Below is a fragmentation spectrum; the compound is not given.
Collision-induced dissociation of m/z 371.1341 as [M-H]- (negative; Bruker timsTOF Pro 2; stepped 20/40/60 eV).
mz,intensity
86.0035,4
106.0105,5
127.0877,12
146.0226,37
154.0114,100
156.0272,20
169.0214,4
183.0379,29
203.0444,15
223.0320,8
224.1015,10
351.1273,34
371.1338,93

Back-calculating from [M-H]-, 371.1341 + 1.0073 yields a neutral mass of 372.1414 Da.
At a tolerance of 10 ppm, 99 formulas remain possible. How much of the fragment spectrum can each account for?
C11H17FN10O4 -1.2 ppm, 99%
C16H19F3N4O3 +1.2 ppm, 100%
C12H18F2N10S +2.4 ppm, 100%
C16H19F3N4O3 or C12H18F2N10S? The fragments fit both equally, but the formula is C16H19F3N4O3 (+1.2 ppm, RDBE 8).
Assigned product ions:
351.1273 C16H17F2N4O3-, loss of hydrogen fluoride (FH)
203.0444 C8H6F3N2O-, loss of C8H12N2O2
183.0379 C8H5F2N2O-, loss of C8H13FN2O2
154.0114 C7H2F2NO-, loss of C9H16FN3O2
146.0226 C6H3F3N-, loss of C10H15N3O3
Solution: 1-[({[(2,3,4-trifluorophenyl)carbamoyl]methyl}carbamoyl)methyl]piperidine-4-carboxamide (C16H19F3N4O3), SMILES C(=O)(CN1CCC(C(N)=O)CC1)NCC(=O)Nc1ccc(F)c(F)c1F.
